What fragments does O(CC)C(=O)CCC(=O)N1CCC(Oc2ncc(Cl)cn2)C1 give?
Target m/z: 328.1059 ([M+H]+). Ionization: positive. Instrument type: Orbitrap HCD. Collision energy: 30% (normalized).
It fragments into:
	152.0706;100
	282.0643;89
	70.0650;41
	101.0232;25
	129.0546;15
	124.0756;7
	131.0007;6
	200.0586;6
	183.0320;3
